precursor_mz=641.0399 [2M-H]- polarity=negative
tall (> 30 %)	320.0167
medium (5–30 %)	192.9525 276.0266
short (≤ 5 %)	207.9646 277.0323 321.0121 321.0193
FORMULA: C12H13ClFNO4S
PRECURSOR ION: C24H25Cl2F2N2O8S2-
FRAGMENTS: 320.0167 C12H12ClFNO4S-, 207.9646 C6H4ClFNO2S-
GROUPS: carboxylic acid; sulfonamide; benzene ring; piperidine; aryl fluoride; aryl chloride
SMILES: C1CN(S(=O)(=O)c2ccc(F)c(Cl)c2)CCC1C(=O)O
INSTRUMENT: Bruker timsTOF Pro 2
COLLISION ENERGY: 40 eV
CCS: 219.0
